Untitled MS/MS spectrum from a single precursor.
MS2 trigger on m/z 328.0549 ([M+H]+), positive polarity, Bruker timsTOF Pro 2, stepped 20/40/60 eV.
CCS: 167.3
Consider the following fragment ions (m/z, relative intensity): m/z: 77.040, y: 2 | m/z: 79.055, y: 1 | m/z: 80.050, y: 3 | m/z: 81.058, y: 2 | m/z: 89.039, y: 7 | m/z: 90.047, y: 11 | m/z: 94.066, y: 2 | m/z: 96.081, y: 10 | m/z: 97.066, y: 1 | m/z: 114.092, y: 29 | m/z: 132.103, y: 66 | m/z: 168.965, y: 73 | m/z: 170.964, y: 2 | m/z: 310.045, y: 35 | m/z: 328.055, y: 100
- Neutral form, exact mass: 327.0470
- Molecular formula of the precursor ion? C14H19BrNO3+
- Parent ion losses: H2O (water) to 310.045
- Formula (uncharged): C14H18BrNO3
- Functional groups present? amide, alcohol, benzene ring, pyrrolidine, aryl bromide
- Name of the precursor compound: 1-[2,4-bis(hydroxymethyl)pyrrolidin-1-yl]-2-(3-bromophenyl)ethan-1-one
- Translate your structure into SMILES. O=C(Cc1cccc(Br)c1)N1CC(CO)CC1CO
